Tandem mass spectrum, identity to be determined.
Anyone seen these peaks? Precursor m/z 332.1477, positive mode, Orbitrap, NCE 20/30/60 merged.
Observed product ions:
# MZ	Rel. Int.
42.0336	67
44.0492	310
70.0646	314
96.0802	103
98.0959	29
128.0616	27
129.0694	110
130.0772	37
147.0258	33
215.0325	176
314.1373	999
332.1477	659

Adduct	[M+H]+
Formula	C19H22FNOS
Groups	alcohol, tertiary amine, benzene ring, piperidine, aryl fluoride
Smiles	CN1CCC(C(O)c2ccccc2Sc2ccccc2F)CC1
